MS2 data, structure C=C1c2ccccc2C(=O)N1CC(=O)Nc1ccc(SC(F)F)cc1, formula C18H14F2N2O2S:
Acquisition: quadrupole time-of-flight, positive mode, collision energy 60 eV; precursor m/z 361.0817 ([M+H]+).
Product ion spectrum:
{77.039, 11} "C6H5+", {101.040, 12}, {102.035, 9}, {103.055, 71}, {128.050, 2} "C9H6N+", {129.034, 36}, {130.030, 33}, {130.066, 4} "C9H8N+", {131.050, 32}, {158.061, 100}
CCS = 178.5
